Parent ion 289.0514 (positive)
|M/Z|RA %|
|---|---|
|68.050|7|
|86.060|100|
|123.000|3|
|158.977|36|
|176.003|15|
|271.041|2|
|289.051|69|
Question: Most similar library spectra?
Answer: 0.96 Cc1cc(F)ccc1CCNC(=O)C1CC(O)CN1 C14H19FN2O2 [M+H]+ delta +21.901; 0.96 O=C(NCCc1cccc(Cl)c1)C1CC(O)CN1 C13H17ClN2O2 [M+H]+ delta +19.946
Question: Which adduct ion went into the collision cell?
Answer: [M+H]+
Question: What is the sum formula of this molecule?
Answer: C12H14Cl2N2O2
Question: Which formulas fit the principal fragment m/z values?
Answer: 176.003 C7H8Cl2N+; 158.977 C7H5Cl2+; 86.060 C4H8NO+; 68.050 C4H6N+
Question: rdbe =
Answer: 6
Question: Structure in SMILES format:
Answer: C(=O)(NCc1c(Cl)cccc1Cl)C1CC(O)CN1
Question: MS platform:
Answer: Bruker timsTOF Pro 2
Question: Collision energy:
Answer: stepped 20/40/60 eV
Question: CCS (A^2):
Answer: 166.9
